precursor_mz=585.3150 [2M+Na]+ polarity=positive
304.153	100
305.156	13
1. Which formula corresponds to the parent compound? C15H23NO4
2. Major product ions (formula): 304.153 C15H23NNaO4+
3. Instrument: Bruker timsTOF Pro 2
4. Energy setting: stepped 20/40/60 eV
5. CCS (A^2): 231.6
